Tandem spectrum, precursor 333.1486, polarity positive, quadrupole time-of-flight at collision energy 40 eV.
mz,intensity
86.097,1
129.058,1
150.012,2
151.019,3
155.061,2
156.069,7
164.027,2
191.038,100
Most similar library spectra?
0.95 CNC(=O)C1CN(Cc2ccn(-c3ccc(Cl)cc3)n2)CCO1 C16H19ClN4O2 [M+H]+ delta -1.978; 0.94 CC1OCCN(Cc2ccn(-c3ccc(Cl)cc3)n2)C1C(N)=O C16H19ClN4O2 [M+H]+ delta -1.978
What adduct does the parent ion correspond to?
[M+H]+
What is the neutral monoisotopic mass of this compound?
332.1404
Predicted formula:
C17H21ClN4O
Annotate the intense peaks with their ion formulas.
191.038 C10H8ClN2+
Any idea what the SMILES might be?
CCN1CCCN(Cc2ccn(-c3ccc(Cl)cc3)n2)CC1=O
